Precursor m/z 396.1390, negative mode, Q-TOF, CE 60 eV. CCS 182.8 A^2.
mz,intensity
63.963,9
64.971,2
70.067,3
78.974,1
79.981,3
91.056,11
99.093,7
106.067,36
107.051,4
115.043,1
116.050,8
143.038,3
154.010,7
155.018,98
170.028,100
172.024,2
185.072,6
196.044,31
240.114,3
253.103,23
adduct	[M-H]-
neutral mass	397.1460
precursor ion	C21H22N3O3S-
fragments	196.044 C9H10NO2S-; 170.028 C7H8NO2S-; 155.018 C7H7O2S-; 91.056 C7H7-; 63.963 O2S-
formula	C21H23N3O3S
rdbe	12
groups	amide, sulfonamide, benzene ring, indole
smiles	Cc1ccc(S(=O)(=O)N2CCCN(C(=O)c3c[nH]c4ccccc34)CC2)cc1
